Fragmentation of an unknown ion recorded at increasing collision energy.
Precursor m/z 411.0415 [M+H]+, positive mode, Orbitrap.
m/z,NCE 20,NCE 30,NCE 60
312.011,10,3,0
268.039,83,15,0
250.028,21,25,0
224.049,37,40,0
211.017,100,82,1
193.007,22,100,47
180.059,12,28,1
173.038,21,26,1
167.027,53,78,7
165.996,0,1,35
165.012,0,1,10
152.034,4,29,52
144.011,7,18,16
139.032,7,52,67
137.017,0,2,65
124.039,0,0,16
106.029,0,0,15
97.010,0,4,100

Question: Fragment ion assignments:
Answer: 268.039 C10H10N3O4S+; 250.028 C10H8N3O3S+; 224.049 C9H10N3O2S+; 211.017 C8H7N2O3S+; 193.007 C8H5N2O2S+; 180.059 C8H10N3S+; 173.038 C6H9N2O2S+; 167.027 C7H7N2OS+
Question: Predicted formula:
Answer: C15H14N4O6S2
Question: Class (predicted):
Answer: Organoheterocyclic compounds > Lactams > Beta lactams
Question: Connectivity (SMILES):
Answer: Nc1nc(C(=CCC(=O)O)C(=O)NC2C(=O)N3C(C(=O)O)=CCSC23)cs1
Question: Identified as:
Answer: ceftibuten
